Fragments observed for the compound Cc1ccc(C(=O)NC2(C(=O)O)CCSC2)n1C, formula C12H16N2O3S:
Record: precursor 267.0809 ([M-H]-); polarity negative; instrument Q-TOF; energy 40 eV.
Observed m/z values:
mass=94.0672, height=100
mass=121.0529, height=5
mass=136.0771, height=46
mass=177.1039, height=80
CCS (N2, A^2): 166.9
